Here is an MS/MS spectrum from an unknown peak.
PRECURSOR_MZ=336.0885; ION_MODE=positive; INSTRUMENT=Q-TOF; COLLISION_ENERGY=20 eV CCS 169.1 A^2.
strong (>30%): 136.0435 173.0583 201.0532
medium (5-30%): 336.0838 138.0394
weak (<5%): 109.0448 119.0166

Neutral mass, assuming [M+H]+: 336.0885 - 1.0073 = 335.0812 Da.
Taking C14H16F3NO3S from the 81 candidates at 10 ppm (+2.8 ppm error, RDBE 6).
Proposed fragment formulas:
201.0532 C10H8F3O+, loss of C4H9NO2S
173.0583 C9H8F3+, loss of C5H9NO3S
136.0435 C4H10NO2S+, loss of C10H7F3O
Structural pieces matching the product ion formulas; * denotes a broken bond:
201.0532 *C(=O)CC(c1ccccc1)C(F)(F)F
173.0583 *CC(c1ccccc1)C(F)(F)F
136.0435 *NC1CCS(=O)(=O)C1
Candidate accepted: O=C(CC(c1ccccc1)C(F)(F)F)NC1CCS(=O)(=O)C1, C14H16F3NO3S.
